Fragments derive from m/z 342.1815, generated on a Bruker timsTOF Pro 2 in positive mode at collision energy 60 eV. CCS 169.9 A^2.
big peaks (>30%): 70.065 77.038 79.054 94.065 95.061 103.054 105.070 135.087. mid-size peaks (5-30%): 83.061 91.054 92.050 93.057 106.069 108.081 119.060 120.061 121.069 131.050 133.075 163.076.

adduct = [M+H]+
formula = C19H23N3O3
smiles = c1ccc2c(c1OC)OCC(C(=O)N1CCCC1c1cnn(C)c1)C2
